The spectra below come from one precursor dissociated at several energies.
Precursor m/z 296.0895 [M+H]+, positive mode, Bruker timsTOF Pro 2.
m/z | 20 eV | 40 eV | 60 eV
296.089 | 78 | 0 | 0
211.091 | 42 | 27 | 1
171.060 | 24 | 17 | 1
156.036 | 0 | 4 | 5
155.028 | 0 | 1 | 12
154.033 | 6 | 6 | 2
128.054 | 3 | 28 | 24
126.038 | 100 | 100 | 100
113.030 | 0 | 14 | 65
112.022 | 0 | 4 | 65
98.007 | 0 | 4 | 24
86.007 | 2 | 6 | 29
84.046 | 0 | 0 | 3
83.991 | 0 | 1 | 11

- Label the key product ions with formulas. 211.091 C10H15N2OS+; 171.060 C7H11N2OS+; 155.028 C6H7N2OS+; 128.054 C6H10NS+; 126.038 C6H8NS+; 113.030 C5H7NS+; 112.022 C5H6NS+; 86.007 C3H4NS+
- Anyone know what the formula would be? C13H17N3OS2
- SMILES: CC(C)c1ncc(C(=O)NC(C)(C)c2nccs2)s1
